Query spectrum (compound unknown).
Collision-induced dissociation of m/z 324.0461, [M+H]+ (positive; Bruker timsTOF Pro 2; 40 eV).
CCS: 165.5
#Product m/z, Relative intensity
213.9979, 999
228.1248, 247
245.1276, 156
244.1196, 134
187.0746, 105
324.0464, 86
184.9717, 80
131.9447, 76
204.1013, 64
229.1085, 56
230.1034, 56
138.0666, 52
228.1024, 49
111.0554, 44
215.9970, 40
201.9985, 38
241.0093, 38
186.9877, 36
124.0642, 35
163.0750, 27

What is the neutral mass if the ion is [M+H]+? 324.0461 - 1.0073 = 323.0388 Da.
Allowing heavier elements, C12H14BrN5O fits at +2.0 ppm (RDBE 8).
Working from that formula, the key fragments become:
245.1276 C12H15N5O+, loss of a bromine radical (Br)
244.1196 C12H14N5O+, loss of hydrogen bromide (BrH)
229.1085 C12H13N4O+, loss of BrH2N
228.1248 C12H14N5+, loss of BrHO
228.1024 C12H12N4O+, loss of BrH3N
213.9979 C7H9BrN3+, loss of C5H6N2O
184.9717 C6H6BrN2+, loss of C6H9N3O
138.0666 C6H8N3O+, loss of C6H7BrN2
111.0554 C5H7N2O+, loss of C7H8BrN3
Candidate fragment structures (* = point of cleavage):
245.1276 *c1c(C)nc(C)nc1NCc1nc(C)cc(=O)[nH]1
244.1196 *c1c(C)nc(C)nc1NCc1nc(C)cc(=O)[nH]1
213.9979 *CNc1nc(C)nc(C)c1Br
184.9717 *c1nc(C)nc(C)c1Br
Everything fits 2-{[(5-bromo-2,6-dimethylpyrimidin-4-yl)amino]methyl}-6-methyl-3,4-dihydropyrimidin-4-one, C12H14BrN5O, SMILES Cc1cc(=O)[nH]c(CNc2nc(C)nc(C)c2Br)n1.
